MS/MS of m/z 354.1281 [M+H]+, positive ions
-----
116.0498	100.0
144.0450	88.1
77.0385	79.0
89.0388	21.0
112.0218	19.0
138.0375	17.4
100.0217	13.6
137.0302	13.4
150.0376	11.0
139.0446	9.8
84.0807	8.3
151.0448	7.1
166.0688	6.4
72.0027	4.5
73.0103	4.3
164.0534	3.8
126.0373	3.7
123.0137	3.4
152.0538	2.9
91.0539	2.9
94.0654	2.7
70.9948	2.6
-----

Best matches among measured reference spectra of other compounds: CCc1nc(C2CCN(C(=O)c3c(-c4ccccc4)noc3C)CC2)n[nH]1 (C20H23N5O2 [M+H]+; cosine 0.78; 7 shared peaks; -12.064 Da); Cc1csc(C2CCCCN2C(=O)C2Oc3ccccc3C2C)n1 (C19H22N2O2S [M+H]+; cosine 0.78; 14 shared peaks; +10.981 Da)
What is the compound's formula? C19H19N3O2S
Note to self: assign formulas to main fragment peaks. 144.0450 C9H6NO+, 116.0498 C8H6N+, 77.0385 C6H5+
Rings/DBs: 12
Which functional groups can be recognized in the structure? amide, benzene ring, piperidine, thiazole
2D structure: Cc1csc(C2CCCCN2C(=O)c2cc(-c3ccccc3)no2)n1
Instrument: Bruker timsTOF Pro 2
Collision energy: 60 eV
CCS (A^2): 187.5
